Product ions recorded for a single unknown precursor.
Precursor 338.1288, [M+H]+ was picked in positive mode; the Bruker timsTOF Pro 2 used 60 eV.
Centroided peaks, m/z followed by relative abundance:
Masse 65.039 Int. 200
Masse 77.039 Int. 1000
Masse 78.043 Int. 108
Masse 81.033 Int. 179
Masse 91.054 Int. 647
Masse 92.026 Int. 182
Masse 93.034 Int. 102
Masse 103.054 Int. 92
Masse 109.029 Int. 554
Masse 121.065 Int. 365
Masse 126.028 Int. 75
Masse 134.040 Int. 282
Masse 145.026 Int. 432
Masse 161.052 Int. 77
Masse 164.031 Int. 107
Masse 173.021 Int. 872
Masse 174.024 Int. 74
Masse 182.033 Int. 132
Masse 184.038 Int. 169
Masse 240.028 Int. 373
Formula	C14H19N5O3S
Smiles	CCOc1ccc(S(=O)(=O)NC(C)c2nnnn2C2CC2)cc1
